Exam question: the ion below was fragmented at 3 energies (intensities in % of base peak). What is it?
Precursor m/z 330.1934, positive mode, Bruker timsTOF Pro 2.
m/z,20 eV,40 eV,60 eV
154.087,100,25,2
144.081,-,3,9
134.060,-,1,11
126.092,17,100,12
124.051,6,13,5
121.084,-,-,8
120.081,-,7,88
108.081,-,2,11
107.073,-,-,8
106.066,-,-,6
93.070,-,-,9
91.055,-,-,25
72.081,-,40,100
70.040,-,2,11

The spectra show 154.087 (C8H12NO2+) as the strongest signal at low energy, with 72.081 (C4H10N+) taking its place at high energy.
adduct: [M+H]+
fragments: 154.087 C8H12NO2+, 134.060 C8H8NO+, 126.092 C7H12NO+, 124.051 C5H6N3O+, 120.081 C8H10N+, 108.081 C7H10N+, 91.055 C7H7+, 72.081 C4H10N+
formula: C17H23N5O2
smiles: CCCN(CC(=O)Nc1ccccc1C)C(=O)CCn1cncn1
name: N-{[(2-methylphenyl)carbamoyl]methyl}-N-propyl-3-(1H-1,2,4-triazol-1-yl)propanamide
